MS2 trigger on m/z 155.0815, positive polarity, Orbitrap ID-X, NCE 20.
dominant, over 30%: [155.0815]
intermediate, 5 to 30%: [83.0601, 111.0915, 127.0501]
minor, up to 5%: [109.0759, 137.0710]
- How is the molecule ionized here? [M+H]+
- Which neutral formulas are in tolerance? C7H10N2O2 (0.0 ppm)
- Provide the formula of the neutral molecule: C7H10N2O2
- Can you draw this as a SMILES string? CCn1ncc(C(=O)O)c1C
